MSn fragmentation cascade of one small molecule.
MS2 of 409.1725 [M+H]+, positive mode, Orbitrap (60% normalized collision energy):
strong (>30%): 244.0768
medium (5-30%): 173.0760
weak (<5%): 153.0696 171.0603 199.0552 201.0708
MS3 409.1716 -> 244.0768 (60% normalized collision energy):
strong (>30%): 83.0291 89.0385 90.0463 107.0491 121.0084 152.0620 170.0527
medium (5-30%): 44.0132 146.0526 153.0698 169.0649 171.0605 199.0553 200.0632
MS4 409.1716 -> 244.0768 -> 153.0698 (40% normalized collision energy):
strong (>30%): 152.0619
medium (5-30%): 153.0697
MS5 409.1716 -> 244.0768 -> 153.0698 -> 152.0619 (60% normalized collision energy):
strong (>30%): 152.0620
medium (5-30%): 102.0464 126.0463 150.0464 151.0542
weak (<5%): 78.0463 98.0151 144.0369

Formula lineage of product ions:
C24H23F2N2O2+ -(C10H12FN)-> C14H11FNO2+
Question: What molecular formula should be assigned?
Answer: C24H22F2N2O2
Question: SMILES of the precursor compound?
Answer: NC(=O)c1ccc(Oc2ccc(CN3CCCC3c3cccc(F)c3)cc2)c(F)c1
